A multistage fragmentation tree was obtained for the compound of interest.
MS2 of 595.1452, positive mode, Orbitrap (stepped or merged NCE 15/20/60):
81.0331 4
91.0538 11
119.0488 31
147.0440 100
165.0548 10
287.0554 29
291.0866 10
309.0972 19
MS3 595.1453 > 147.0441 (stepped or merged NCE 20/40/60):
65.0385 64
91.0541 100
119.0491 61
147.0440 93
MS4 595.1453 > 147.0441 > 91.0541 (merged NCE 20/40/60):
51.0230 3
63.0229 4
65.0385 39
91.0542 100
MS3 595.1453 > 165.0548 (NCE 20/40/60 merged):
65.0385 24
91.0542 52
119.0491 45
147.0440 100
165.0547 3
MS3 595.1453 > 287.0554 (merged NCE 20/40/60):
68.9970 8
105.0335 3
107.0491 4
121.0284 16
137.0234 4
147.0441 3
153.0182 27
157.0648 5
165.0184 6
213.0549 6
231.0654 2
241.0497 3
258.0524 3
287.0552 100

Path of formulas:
C30H27O13+ -(C21H20O11)-> C9H7O2+ -(C2O2)-> C7H7+
C30H27O13+ -(C21H18O10)-> C9H9O3+
C30H27O13+ -(C15H16O7)-> C15H11O6+
Adduct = [M+H]+
Formula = C30H26O13
Class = Flavonoid glycosides
Name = Tiliroside
Smiles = O=C(C=Cc1ccc(O)cc1)OCC1OC(Oc2c(-c3ccc(O)cc3)oc3cc(O)cc(O)c3c2=O)C(O)C(O)C1O
Reported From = Quercus ilex, Phlomoides spectabilis and 44 more
